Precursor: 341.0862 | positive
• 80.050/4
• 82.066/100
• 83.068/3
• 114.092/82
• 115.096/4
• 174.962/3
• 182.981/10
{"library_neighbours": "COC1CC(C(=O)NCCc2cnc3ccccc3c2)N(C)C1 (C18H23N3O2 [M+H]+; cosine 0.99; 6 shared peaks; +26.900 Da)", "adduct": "[M+H]+", "formula": "C15H21BrN2O2", "precursor_ion": "C15H22BrN2O2+", "fragments": "182.981 C8H8Br+, 114.092 C6H12NO+, 82.066 C5H8N+", "smiles": "COC1CC(C(=O)NCc2cc(Br)ccc2C)N(C)C1", "instrument": "Bruker timsTOF Pro 2", "collision_energy": "40 eV", "ccs": "172.7"}
